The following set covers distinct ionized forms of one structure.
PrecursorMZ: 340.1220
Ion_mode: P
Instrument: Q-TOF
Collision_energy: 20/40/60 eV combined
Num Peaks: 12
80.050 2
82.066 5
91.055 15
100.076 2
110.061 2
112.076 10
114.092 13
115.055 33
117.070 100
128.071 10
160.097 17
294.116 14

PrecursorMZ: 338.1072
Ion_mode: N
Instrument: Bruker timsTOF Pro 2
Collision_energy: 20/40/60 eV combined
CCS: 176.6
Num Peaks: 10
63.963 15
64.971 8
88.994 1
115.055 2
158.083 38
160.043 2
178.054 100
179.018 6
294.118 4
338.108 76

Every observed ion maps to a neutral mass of 339.1147 from 340.1220 as [M+H]+, 339.1145 from 338.1072 as [M-H]-.
Question: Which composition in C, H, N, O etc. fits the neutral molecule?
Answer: C16H21NO5S
Question: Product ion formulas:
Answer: from the [M+H]+ precursor, 294.116 C15H20NO3S+; 160.097 C7H14NO3+; 117.070 C9H9+; 115.055 C9H7+; 91.055 C7H7+
Question: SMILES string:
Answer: COC1(C(=O)O)CCCN(S(=O)(=O)C2Cc3ccccc3C2)C1
